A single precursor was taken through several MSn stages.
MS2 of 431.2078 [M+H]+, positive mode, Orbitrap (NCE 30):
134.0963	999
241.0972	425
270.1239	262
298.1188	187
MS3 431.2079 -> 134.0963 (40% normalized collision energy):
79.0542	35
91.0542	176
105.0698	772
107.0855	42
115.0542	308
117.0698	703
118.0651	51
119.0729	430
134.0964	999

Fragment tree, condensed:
C25H27N4O3+ -(C16H15N3O3)-> C9H12N+
formula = C25H26N4O3
smiles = O=C(NCC(=O)N1CCc2ccccc2C1)c1ccc2c(=O)n3c(nc2c1)CCCCC3
